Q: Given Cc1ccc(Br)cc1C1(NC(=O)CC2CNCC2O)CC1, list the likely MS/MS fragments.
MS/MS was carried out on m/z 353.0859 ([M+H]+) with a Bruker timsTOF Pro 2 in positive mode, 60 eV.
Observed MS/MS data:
high (30-100%):
82.0658 / 115.0548 / 129.0703 / 130.0779
mid (5-30%):
68.0502 / 80.0503 / 92.0500 / 110.0607
Ion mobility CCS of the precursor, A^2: 174.6
